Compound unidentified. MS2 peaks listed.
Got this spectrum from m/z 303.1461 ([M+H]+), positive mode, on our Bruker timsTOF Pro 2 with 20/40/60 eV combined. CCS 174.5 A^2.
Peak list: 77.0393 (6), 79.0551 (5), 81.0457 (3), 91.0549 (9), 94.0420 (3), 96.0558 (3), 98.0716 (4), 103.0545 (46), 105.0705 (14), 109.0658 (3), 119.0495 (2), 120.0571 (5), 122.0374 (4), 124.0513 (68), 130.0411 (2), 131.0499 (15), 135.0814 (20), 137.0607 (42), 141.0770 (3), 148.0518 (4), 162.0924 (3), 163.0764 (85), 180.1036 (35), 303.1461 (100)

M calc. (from [M+H]+): 303.1461 - 1.0073 = 302.1388 Da
The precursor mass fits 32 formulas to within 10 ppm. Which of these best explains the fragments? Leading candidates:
C12H19FN4O4 -0.7 ppm, 96%
C15H18N4O3 +3.1 ppm, 100%
C9H19N8O2P +6.5 ppm, 99%
Consensus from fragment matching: C15H18N4O3 (+3.1 ppm error, RDBE 9).
Explained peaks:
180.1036 C10H14NO2+, loss of C5H5N3O
163.0764 C10H11O2+, loss of C5H8N4O
137.0607 C8H9O2+, loss of C7H10N4O
135.0814 C9H11O+, loss of C6H8N4O2
131.0499 C9H7O+, loss of C6H12N4O2
124.0513 C5H6N3O+, loss of C10H13NO2
103.0545 C8H7+, loss of C7H12N4O3
Parts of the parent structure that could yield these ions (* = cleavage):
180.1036 *NC1COc2c(cccc2OC)C1
163.0764 *C1COc2c(cccc2OC)C1
135.0814 *c1cccc2c1OCC(*)C2
131.0499 *c1cccc2c1OCC(*)C2
With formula C15H18N4O3, the structure that explains the spectrum is COc1cccc2c1OCC(NC(=O)Nc1cnn(C)c1)C2.
